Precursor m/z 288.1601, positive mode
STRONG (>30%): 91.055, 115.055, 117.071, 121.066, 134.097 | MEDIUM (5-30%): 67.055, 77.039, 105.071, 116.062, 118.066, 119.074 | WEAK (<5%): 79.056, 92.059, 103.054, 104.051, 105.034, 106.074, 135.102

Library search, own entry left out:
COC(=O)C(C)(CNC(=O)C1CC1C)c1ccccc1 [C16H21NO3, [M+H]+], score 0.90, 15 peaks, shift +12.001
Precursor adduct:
[M+H]+
Exact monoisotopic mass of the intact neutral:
287.1521
Chemical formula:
C17H21NO3
What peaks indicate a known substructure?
77.039 = phenyl
Detected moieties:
ester, amide, methoxy, benzene ring
Predicted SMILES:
COC(=O)C(C)(CNC(=O)C1CC=CC1)c1ccccc1
Instrument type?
Bruker timsTOF Pro 2
CE:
60 eV
Collision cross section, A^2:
163.5
